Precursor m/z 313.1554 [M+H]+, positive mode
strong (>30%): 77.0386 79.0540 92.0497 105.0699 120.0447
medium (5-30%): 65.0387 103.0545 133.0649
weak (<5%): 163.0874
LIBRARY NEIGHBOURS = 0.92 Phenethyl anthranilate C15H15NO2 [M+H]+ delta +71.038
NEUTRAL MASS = 312.1474
CANDIDATE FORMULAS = C11H26ClN4O2P (-0.2 ppm), C18H20N2O3 (+2.3 ppm), C17H25ClO3 (-3.5 ppm); 36 CHNOPSFCl formulas within 10 ppm
FORMULA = C18H20N2O3
SMILES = Cc1ccc(C)c(C(=O)Nc2ccc(C(=O)NCCO)cc2)c1
INSTRUMENT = Bruker timsTOF Pro 2
COLLISION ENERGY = 60 eV
CCS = 180.7
